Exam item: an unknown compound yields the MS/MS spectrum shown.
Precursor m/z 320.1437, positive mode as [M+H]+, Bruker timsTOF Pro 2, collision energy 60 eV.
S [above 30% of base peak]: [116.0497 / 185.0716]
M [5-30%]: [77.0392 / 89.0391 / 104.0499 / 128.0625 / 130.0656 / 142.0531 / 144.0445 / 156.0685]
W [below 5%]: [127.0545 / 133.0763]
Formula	C16H21N3O2S
Smiles	N(C)(C(=O)c1cn(-c2ccccc2)nc1C)C(C)CS(C)=O
